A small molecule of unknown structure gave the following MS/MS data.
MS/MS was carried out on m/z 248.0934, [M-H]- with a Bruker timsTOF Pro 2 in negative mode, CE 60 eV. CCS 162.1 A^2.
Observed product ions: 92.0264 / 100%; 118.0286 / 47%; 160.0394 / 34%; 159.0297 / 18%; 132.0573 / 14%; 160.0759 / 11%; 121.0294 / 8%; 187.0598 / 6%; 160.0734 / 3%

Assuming [M-H]-, what neutral mass results? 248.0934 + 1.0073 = 249.1007 Da.
Mass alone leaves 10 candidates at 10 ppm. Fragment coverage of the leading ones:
C13H15NO4 +2.3 ppm, 90%
C8H16ClN5O2 +5.7 ppm, 69%
C7H16N5O3P +6.4 ppm, 69%
C11H12FN5O -7.7 ppm, 79%
C13H15NO4 accounts for the largest share of fragment intensity and is selected (+2.3 ppm, RDBE 7).
Fragment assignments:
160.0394 C9H6NO2-, loss of C4H8O2
159.0297 C9H5NO2-, loss of C4H9O2
132.0573 C9H8O-, loss of C4H6NO3
118.0286 C7H4NO-, loss of C6H10O3
92.0264 C6H4O-, loss of C7H10NO3
The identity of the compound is c1cc(C(=O)N2CCCC2C(=O)O)ccc1OC, formula C13H15NO4.
